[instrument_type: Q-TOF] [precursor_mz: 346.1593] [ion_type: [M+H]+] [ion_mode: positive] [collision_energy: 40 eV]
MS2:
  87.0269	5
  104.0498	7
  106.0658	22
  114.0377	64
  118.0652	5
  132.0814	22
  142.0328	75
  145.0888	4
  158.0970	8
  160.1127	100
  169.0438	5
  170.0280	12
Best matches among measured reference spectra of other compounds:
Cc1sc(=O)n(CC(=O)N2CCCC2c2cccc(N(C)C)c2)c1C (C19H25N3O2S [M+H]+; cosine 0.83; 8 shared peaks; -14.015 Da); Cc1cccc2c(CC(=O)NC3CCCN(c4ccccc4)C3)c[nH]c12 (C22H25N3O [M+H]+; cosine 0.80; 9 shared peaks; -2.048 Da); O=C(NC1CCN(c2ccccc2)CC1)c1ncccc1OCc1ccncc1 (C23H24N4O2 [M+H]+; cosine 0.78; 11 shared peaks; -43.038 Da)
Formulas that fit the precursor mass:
C13H26F2NO5P (+1.0 ppm), C16H28NO3PS (-2.1 ppm), C18H23N3O2S (+2.7 ppm), C18H20FN3O3 (+9.1 ppm); 59 CHNOPSFCl formulas within 10 ppm
MolecularFormula:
C18H23N3O2S
Annotate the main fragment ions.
160.1127 C11H14N+; 142.0328 C6H8NOS+; 114.0377 C5H8NS+
Please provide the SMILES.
Cc1sc(=O)n(CC(=O)NC2CCN(c3ccccc3)CC2)c1C
